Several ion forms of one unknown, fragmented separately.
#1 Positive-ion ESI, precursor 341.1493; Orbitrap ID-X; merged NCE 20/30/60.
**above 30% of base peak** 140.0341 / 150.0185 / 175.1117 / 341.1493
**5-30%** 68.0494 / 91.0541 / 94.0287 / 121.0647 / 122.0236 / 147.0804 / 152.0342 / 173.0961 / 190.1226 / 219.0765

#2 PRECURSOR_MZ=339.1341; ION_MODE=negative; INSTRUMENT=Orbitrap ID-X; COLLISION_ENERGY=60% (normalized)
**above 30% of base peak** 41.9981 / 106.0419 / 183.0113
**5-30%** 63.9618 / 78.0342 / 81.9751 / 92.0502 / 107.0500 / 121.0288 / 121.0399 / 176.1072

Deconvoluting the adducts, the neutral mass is 340.1420 from 341.1493 as [M+H]+, 340.1414 from 339.1341 as [M-H]-.
Q: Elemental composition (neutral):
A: C19H20N2O4
Q: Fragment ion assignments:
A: from the [M+H]+ precursor, 219.0765 C11H11N2O3+, 190.1226 C12H16NO+, 175.1117 C12H15O+, 152.0342 C7H6NO3+, 150.0185 C7H4NO3+
Q: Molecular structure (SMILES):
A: COc1cccc(CC2CCCN2C(=O)c2cncc(C(=O)O)c2)c1
